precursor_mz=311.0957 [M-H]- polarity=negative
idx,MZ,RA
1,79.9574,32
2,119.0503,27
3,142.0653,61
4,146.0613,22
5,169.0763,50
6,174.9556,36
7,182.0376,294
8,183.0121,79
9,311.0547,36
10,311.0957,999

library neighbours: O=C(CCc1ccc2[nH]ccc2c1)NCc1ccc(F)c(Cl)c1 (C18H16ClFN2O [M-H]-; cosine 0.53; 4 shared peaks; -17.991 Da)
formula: C18H17ClN2O
fragments: 182.0376 C9H9ClNO-, 169.0763 C11H9N2-, 142.0653 C10H8N-
groups: amide; benzene ring; indole; aryl chloride
smiles: c1cc2ccc(CCC(=O)NCc3cccc(Cl)c3)cc2[nH]1
name: N-[(3-CHLOROPHENYL)METHYL]-3-(1H-INDOL-6-YL)PROPANAMIDE
instrument: Orbitrap ID-X, MSn scans merged into one pseudo-MS2
collision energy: stepped or merged NCE 20/40/45/60
